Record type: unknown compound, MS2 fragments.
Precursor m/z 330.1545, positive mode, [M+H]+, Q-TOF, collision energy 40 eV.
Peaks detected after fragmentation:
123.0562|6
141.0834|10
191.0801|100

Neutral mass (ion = [M+H]+): 330.1545 - 1.0073 = 329.1472 Da.
Of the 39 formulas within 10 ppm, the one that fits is C14H18F3N5O (+2.7 ppm, RDBE 7).
Taking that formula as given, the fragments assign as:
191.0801 C8H10F3N2+, loss of C6H9N3O
123.0562 C6H7N2O+, loss of C8H12F3N3
Fragment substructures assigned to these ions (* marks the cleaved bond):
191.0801 *C(c1c(C)nn(C)c1C)C(F)(F)F
123.0562 *C(=O)c1ccn(CC)n1
Annotated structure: 1-ethyl-N-[2,2,2-trifluoro-1-(1,3,5-trimethyl-1H-pyrazol-4-yl)ethyl]-1H-pyrazole-3-carboxamide (C14H18F3N5O), CCn1ccc(C(=O)NC(c2c(C)nn(C)c2C)C(F)(F)F)n1
